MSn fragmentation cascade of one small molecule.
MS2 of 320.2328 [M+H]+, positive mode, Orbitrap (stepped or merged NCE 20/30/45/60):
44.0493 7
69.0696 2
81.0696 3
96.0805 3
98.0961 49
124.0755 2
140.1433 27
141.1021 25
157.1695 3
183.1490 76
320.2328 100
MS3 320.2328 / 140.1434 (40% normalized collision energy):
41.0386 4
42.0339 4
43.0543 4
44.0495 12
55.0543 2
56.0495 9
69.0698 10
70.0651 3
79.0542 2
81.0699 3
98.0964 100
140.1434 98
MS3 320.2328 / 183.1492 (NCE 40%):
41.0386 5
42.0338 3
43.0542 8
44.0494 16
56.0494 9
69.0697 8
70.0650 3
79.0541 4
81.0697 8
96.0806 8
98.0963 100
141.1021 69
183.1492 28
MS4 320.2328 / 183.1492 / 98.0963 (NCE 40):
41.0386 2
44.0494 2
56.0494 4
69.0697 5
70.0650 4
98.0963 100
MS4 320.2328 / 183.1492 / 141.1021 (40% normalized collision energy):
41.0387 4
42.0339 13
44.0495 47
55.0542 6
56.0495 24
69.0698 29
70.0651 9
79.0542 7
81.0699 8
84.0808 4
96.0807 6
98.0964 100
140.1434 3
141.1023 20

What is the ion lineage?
C18H30N3O2+, minus C9H12N2O2 gives C9H18N+
C18H30N3O2+, minus C8H11NO gives C10H19N2O+, minus C4H7NO gives C6H12N+
C18H30N3O2+, minus C8H11NO gives C10H19N2O+, minus C3H6 gives C7H13N2O+
formula: C18H29N3O2
smiles: CC(C)N1CCC(CNC(=O)NCCOc2ccccc2)CC1
